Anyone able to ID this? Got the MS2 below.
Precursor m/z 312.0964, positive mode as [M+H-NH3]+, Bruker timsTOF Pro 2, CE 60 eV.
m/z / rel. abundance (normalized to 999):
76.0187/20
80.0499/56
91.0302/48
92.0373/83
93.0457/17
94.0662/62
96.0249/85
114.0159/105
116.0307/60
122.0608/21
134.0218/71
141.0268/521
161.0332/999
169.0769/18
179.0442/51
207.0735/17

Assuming [M+H-NH3]+, what neutral mass results? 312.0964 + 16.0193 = 328.1157 Da.
59 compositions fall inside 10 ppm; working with C14H15F3N4O2 (+2.9 ppm; RDBE 8).
The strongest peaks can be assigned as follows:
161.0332 C6H4F3N2+, loss of C8H9NO2
92.0373 C5H4N2+, loss of C9H9F3NO2
80.0499 C5H6N+, loss of C9H7F3N2O2
Cleaved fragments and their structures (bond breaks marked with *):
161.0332 *c1nc(C)cc(C(F)(F)F)n1
92.0373 *c1cc(C)nc(*)n1
Result: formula C14H15F3N4O2, SMILES Cc1cc(C(F)(F)F)nc(C(=O)N2CCCC3CC32C(N)=O)n1
